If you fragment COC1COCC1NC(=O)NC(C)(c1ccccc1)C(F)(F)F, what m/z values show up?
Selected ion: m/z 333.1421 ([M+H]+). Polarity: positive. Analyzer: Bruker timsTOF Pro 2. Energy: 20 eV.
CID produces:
m/z;INTENSITY;ion
69.0343;0.03;C4H5O+
86.0606;0.51;C4H8NO+
118.0867;0.75;C5H12NO2+
129.0663;0.18;C5H9N2O2+
161.0923;0.06;C6H13N2O3+
173.0578;0.09;C9H8F3+
190.0845;0.02;C9H11F3N+
301.1165;0.40;C14H16F3N2O2+
333.1426;1.00;C15H20F3N2O3+
CCS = 165.4
